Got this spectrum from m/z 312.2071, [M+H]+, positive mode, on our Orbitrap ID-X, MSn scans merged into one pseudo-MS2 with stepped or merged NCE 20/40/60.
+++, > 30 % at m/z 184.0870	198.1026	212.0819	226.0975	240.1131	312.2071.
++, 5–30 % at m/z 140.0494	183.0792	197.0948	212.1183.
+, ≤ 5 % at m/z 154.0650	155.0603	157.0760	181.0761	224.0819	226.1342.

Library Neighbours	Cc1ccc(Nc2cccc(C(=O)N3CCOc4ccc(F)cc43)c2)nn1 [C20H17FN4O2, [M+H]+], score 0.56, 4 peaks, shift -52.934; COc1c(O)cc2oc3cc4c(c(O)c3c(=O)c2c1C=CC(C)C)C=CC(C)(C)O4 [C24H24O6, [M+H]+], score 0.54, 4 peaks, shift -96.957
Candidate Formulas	C19H25N3O (+0.2 ppm), C9H23F2N9O (+1.5 ppm), C11H29N5O3S (+2.3 ppm), C16H26FN3O2 (-3.5 ppm); 6 CHNOPSFCl formulas within 5 ppm
Formula	C19H25N3O
Rdbe	9
Class	Organoheterocyclic compounds > Pyridines and derivatives > 3-pyridinecarbonitriles
Smiles	CCCCCc1nc(N)c(C#N)c(-c2ccco2)c1CCCC
